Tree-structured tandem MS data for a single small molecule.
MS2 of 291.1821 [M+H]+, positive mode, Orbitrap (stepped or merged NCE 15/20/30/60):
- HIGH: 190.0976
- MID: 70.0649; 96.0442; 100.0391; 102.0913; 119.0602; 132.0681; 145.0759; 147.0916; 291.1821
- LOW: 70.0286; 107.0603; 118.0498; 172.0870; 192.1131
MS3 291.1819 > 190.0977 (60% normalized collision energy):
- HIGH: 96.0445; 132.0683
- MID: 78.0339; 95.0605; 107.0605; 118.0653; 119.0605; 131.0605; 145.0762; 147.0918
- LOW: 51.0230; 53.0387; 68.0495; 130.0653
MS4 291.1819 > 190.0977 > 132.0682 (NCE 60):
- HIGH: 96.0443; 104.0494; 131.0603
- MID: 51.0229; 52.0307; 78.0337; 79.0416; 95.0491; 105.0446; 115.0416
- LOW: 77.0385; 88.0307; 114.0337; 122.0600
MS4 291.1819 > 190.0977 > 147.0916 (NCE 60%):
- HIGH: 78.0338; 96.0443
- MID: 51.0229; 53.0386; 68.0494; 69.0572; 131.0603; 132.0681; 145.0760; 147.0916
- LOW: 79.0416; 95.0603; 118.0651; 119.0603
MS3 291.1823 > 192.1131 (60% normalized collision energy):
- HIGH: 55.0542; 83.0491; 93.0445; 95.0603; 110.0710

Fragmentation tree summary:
C15H23N4O2+ -(C5H11NO)-> C10H12N3O+ -(C2H4NO)-> C8H8N2+
C15H23N4O2+ -(C5H11NO)-> C10H12N3O+ -(CHNO)-> C9H11N2+
C15H23N4O2+ -(C5H9NO)-> C10H14N3O+
Question: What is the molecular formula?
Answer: C15H22N4O2
Question: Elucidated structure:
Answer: COC1CCN(C(=O)NC2CCN(c3ccccn3)C2)C1
